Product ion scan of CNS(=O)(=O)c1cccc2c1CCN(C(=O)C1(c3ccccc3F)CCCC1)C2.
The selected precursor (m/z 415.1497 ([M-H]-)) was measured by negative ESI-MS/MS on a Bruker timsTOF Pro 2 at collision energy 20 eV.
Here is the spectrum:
{"masses": [186.093, 331.178, 395.142, 415.151], "heights": [100, 8, 24, 51], "ann": ["", "", "C22H23N2O3S-", "C22H24FN2O3S-"]}
Ion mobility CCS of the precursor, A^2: 201.6
